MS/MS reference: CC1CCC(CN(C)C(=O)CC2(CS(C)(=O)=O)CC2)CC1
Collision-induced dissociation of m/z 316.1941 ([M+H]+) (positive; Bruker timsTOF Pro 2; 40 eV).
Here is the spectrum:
142.159 100
111.117 92
147.048 78
69.070 41
236.202 33
109.101 30
83.049 28
126.091 28
84.057 22
175.043 19
168.139 16
85.065 14
81.000 11
97.066 10
95.050 8
67.055 5
